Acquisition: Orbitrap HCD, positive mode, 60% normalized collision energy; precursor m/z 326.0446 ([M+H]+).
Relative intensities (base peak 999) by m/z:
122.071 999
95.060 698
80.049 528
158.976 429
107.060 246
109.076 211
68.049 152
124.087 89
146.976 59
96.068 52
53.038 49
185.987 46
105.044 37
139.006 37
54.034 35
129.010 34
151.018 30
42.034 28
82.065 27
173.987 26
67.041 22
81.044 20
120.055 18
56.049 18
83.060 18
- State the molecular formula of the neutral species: C14H13Cl2N3O2
- Proposed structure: O=C(C(O)c1cc(Cl)cc(Cl)c1)N1CCc2[nH]ncc2C1
